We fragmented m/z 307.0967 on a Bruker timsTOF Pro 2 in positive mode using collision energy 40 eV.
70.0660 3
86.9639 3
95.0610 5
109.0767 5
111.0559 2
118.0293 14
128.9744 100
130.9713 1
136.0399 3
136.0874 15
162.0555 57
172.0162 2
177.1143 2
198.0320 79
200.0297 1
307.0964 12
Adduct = [M+H]+
Candidate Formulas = C14H15ClN4O2 (+3.5 ppm), C10H19N4O3PS (-6.9 ppm), C8H15F4N4O2P (+8.3 ppm); 62 CHNOPSFCl formulas within 10 ppm
Formula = C14H15ClN4O2
Fragments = 198.0320 C9H9ClNO2+, 162.0555 C9H8NO2+, 136.0874 C7H10N3+, 128.9744 C5H2ClO2+, 118.0293 C7H4NO+, 95.0610 C5H7N2+, 70.0660 C4H8N+
Smiles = Cc1nccc(N2CCN(C(=O)c3ccoc3Cl)CC2)n1
Name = 4-[4-(2-chlorofuran-3-carbonyl)piperazin-1-yl]-2-methylpyrimidine
